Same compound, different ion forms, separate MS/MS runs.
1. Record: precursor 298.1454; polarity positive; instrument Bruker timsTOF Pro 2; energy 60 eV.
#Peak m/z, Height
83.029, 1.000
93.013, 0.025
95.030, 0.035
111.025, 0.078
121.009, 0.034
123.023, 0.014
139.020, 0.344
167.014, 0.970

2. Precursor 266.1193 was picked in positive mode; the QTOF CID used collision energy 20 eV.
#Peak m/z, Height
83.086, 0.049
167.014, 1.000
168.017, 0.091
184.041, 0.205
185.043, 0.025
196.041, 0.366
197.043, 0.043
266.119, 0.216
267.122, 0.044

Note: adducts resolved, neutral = 297.1381 from 298.1454 as [M+H]+, 297.1382 from 266.1193 as [M+H-CH3OH]+.
- Based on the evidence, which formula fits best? C15H20FNO4
- Fragment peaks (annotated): from the [M+H-CH3OH]+ precursor, 196.041 C9H7FNO3+; 184.041 C8H7FNO3+; 167.014 C8H4FO3+; 83.086 C6H11+
- Best-matching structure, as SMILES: COC(CNC(=O)c1ccc(C(=O)O)cc1F)C(C)(C)C
